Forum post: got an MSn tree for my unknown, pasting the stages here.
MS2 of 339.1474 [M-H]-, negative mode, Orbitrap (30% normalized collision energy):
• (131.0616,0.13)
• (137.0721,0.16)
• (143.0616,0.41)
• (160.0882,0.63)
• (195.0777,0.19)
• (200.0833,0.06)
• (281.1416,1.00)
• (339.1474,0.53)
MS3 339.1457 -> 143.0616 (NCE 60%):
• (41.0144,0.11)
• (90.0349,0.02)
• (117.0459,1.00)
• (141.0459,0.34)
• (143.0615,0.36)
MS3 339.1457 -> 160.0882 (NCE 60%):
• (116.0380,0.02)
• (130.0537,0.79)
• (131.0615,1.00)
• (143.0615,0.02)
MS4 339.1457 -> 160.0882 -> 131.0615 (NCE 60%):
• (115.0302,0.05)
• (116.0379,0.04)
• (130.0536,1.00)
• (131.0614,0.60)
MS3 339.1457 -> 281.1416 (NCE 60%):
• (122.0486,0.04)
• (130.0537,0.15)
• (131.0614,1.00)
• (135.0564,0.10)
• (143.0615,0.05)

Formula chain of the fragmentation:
C18H19N4O3- -(C9H12N2O3)-> C9H7N2-
C18H19N4O3- -(C9H9NO3)-> C9H10N3- -(CH3N)-> C8H7N2-
C18H19N4O3- -(C2H2O2)-> C16H17N4O-
formula	C18H20N4O3
smiles	C(CNC(=O)Cn1cc(OC)c(=O)cc1C)c1nc2ccccc2[nH]1
name	EiM08-43218
